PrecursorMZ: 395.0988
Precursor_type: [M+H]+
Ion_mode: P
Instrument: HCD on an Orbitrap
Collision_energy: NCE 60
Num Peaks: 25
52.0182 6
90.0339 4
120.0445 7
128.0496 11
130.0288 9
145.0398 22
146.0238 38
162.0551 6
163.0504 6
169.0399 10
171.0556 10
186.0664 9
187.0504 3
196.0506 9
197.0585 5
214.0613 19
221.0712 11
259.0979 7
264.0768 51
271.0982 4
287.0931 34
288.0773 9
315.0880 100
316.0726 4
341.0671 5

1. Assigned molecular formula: C19H14N4O6
2. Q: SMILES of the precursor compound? n1c(Nc2ccccc2C(=O)O)cc(C(=O)O)nc1Nc1ccccc1C(=O)O
